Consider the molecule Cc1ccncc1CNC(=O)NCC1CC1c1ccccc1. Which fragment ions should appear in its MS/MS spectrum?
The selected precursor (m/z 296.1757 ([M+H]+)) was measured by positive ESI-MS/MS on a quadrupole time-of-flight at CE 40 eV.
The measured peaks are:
Dominant: m/z 106.0656 [C7H8N+]	149.0712 [C8H9N2O+]
Intermediate: m/z 131.0861 [C10H11+]
Minor: m/z 77.0392 [C6H5+]	79.0547 [C6H7+]	91.0548 [C7H7+]	94.0657 [C6H8N+]
